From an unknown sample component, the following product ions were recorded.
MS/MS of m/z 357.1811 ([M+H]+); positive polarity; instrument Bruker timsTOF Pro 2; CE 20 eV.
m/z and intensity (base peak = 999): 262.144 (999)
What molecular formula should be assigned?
C20H24N2O4
Notes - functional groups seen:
amide; methoxy; benzene ring; pyridine; pyrrolidine
Putative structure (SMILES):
COc1cccc(CC(=O)N2CC(OC)CC2COc2cccnc2)c1
Which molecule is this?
1-[(2S,4R)-4-methoxy-2-[(pyridin-3-yloxy)methyl]pyrrolidin-1-yl]-2-(3-methoxyphenyl)ethan-1-one
